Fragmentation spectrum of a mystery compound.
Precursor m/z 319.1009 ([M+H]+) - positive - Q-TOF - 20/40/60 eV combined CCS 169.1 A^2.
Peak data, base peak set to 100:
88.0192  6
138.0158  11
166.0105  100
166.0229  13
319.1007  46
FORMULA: C15H12F2N4O2
SMILES: c1(C2CCN(C(=O)c3c(F)cc(C#N)cc3F)C2)nc(C)no1
